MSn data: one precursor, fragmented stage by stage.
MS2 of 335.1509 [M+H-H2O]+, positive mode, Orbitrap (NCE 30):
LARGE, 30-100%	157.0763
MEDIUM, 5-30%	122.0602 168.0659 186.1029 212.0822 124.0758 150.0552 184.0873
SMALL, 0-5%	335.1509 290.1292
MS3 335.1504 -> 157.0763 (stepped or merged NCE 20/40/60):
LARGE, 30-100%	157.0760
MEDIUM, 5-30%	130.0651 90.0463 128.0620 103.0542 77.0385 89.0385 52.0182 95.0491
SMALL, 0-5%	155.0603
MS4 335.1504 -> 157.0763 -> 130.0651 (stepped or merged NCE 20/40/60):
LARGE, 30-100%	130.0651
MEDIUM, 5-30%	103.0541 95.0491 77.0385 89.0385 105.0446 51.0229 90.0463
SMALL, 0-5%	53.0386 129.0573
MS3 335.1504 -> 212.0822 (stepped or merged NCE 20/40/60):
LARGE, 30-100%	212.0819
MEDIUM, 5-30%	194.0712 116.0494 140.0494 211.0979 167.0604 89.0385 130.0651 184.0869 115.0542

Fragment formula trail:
C19H19N4O2+ -(C9H10N2O2)-> C10H9N2+ -(CHN)-> C9H8N+
C19H19N4O2+ -(C7H9NO)-> C12H10N3O+
- What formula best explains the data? C19H20N4O3
- SMILES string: O=C(NCC(O)c1ccc(-n2cccn2)cc1)c1noc2c1CCCC2
